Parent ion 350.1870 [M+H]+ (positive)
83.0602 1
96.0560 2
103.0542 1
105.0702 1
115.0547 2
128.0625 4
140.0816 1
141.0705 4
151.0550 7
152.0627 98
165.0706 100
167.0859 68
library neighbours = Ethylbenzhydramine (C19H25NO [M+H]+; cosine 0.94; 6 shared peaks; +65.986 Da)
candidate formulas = C21H23N3O2 (+2.0 ppm), C10H26ClF2N7O2 (-2.1 ppm), C13H24F5N3O2 (+2.4 ppm), C11H24FN9OS (-3.2 ppm); 39 CHNOPSFCl formulas within 10 ppm
formula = C21H23N3O2
precursor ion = C21H24N3O2+
smiles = COCCn1cc(NC(=O)CC(c2ccccc2)c2ccccc2)cn1
instrument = Bruker timsTOF Pro 2
collision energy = 60 eV
ccs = 191.7
